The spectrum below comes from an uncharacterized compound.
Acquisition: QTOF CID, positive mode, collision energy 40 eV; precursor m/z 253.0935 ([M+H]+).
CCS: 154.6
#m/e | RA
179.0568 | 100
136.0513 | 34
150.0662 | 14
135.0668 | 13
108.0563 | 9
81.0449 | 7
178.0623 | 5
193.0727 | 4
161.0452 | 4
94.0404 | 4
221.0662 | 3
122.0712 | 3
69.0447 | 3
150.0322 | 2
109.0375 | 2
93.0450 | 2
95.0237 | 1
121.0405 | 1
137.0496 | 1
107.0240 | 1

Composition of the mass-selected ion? C10H13N4O4+
What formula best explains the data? C10H12N4O4
Index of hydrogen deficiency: 7
SMILES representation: COC(=O)CCc1nc2c([nH]1)c(=O)[nH]c(=O)n2C
